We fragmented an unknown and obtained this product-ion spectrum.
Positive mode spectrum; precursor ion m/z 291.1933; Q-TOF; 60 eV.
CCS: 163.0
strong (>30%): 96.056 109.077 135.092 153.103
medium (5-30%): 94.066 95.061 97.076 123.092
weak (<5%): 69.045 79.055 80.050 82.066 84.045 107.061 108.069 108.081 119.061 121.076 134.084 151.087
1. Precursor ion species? [M+H]+
2. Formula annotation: C14H22N6O
3. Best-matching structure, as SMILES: C1CN(Cc2cnn(C)n2)CC(Cn2nc(C)cc2C)O1
